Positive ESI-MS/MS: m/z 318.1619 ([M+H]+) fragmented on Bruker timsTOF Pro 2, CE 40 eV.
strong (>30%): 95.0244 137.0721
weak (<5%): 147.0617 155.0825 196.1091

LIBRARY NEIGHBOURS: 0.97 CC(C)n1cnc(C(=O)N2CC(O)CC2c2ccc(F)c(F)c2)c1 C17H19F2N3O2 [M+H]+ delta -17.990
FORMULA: C17H20FN3O2
SMILES: CC(C)n1cnc(C(=O)N2CC(O)CC2c2cccc(F)c2)c1
NAME: 5-(3-fluorophenyl)-1-[1-(propan-2-yl)-1H-imidazole-4-carbonyl]pyrrolidin-3-ol
